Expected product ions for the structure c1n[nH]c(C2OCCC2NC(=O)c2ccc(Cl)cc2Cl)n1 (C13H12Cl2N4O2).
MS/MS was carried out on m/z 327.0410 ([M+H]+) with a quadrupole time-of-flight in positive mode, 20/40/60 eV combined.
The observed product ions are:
108.9849[8] (C6H2Cl+);138.0668[5] (C6H8N3O+);144.9613[28] (C6H3Cl2+);172.9571[100] (C7H3Cl2O+);309.0311[8] (C13H11Cl2N4O+);327.0413[37] (C13H13Cl2N4O2+)
CCS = 169.4
